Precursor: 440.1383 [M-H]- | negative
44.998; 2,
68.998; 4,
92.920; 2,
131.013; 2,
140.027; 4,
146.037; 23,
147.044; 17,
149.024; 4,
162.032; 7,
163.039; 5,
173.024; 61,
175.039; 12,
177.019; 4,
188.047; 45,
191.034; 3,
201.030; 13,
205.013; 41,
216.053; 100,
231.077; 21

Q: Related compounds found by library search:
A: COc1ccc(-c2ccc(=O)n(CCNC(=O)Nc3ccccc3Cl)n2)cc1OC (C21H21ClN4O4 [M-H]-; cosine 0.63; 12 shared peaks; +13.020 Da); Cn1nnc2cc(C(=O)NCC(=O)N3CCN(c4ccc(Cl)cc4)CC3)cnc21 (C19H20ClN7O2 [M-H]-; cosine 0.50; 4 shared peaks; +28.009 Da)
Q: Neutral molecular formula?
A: C23H24ClN3O4
Q: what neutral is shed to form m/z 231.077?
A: C11H12ClNO
Q: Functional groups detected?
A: amide; methoxy; benzene ring; aryl chloride
Q: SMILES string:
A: COc1ccc(-c2ccc(=O)n(CCCC(=O)Nc3cccc(Cl)c3C)n2)cc1OC
Q: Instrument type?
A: Orbitrap ID-X
Q: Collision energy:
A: NCE 60%
